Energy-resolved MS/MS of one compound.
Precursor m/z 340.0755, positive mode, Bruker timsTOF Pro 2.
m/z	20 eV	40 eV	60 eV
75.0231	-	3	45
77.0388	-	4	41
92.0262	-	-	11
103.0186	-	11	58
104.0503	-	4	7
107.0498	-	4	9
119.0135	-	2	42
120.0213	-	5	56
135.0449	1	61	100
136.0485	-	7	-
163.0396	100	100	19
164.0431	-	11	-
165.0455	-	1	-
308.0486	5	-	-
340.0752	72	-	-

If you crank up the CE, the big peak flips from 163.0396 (C9H7O3+) to 135.0449 (C8H7O2+).
adduct: [M+H]+
fragments: 163.0396 C9H7O3+, 135.0449 C8H7O2+, 119.0135 C7H3O2+, 103.0186 C7H3O+, 77.0388 C6H5+, 75.0231 C6H3+
formula: C17H13N3O3S
smiles: COC(=O)c1cccc(C(=O)Nc2nnc(-c3ccccc3)s2)c1
